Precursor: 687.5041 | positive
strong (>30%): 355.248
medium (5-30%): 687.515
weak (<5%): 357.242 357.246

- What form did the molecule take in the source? [2M+Na]+
- Suggest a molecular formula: C19H32N4O
- Fragment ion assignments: 355.248 C19H32N4NaO+
- Instrument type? Bruker timsTOF Pro 2
- CE: 20 eV
- Collision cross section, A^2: 263.6
